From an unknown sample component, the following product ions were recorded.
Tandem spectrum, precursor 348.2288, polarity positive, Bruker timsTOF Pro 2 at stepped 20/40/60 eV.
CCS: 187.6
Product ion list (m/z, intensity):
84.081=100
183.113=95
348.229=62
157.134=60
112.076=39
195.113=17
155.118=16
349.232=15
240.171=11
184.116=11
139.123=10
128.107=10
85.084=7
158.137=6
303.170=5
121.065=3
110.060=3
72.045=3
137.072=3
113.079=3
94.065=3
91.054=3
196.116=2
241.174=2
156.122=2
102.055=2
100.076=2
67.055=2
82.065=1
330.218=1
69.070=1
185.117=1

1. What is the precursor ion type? [M+H]+
2. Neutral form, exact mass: 347.2209
3. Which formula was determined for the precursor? C19H30N3O3+
4. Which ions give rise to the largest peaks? 195.113 C10H15N2O2+, 183.113 C9H15N2O2+, 157.134 C8H17N2O+, 112.076 C6H10NO+, 84.081 C5H10N+
5. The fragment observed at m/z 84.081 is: C5H10N+
6. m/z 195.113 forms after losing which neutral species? C9H15NO
7. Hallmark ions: 84.081 = tetrahydropyridinium (piperidine type)
8. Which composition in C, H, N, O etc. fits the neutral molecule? C19H29N3O3
9. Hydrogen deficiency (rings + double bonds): 7
10. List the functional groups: amide, urea, benzene ring, piperidine
11. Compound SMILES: O=C(NC(C)COc1cccc(C)c1)N1CCCC(C(=O)NCC)C1
12. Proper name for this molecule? N3-ethyl-N1-[1-(3-methylphenoxy)propan-2-yl]piperidine-1,3-dicarboxamide
